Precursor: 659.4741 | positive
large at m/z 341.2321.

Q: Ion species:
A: [2M+Na]+
Q: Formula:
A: C18H30N4O
Q: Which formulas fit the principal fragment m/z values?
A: 341.2321 C18H30N4NaO+
Q: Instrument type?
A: Bruker timsTOF Pro 2
Q: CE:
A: 40 eV
Q: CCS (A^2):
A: 255.3
